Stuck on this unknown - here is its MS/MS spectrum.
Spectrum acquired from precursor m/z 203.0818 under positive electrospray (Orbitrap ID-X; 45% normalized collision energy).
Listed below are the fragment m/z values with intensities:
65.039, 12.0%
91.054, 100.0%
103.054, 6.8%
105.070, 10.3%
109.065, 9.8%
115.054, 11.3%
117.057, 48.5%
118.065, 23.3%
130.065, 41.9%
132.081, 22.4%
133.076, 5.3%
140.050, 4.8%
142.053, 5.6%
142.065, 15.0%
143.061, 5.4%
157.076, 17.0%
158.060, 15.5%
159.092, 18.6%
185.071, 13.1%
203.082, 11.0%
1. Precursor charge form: [M+H]+
2. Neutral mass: 202.0742
3. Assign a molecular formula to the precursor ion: C11H11N2O2+
4. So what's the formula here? C11H10N2O2
5. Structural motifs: carboxylic acid, benzene ring, pyrazole
6. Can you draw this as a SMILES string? c1(-n2cc(C(=O)O)cn2)ccccc1C
